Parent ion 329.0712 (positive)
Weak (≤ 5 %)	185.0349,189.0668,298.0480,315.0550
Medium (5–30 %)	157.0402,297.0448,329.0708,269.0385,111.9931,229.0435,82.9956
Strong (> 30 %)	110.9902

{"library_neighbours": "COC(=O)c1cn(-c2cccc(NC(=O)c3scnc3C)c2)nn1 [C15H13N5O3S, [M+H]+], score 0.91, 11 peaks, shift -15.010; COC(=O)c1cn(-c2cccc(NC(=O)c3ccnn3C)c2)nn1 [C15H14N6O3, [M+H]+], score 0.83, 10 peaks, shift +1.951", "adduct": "[M+H]+", "formula": "C15H12N4O3S", "smiles": "COC(=O)c1cn(-c2cccc(NC(=O)c3cccs3)c2)nn1", "instrument": "Bruker timsTOF Pro 2", "collision_energy": "stepped 20/40/60 eV", "ccs": "180.2"}
